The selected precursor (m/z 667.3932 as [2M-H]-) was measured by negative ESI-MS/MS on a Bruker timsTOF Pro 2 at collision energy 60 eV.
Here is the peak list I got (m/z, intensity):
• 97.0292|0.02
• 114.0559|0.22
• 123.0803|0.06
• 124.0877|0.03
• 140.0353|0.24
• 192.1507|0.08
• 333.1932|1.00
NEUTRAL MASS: 334.2005
FORMULA: C17H26N4O3
RDBE: 7
NAME: (1r,3r)-3-{[(1-cyclopentyl-5-propyl-1H-pyrazol-4-yl)carbamoyl]amino}cyclobutane-1-carboxylic acid
SMILES: CCCc1c(NC(=O)NC2CC(C(=O)O)C2)cnn1C1CCCC1
